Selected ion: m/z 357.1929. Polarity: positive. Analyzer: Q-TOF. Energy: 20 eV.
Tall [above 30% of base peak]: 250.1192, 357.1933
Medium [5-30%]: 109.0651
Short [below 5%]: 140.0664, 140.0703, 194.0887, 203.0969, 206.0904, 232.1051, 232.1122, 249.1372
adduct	[M+H]+
neutral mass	356.1848
formula	C19H24N4O3
fragments	109.0651 C7H9O+
smiles	CC1=C(C(=O)N2CC(N3CC(c4nc(C5CC5)no4)CC3=O)C2)CCC1
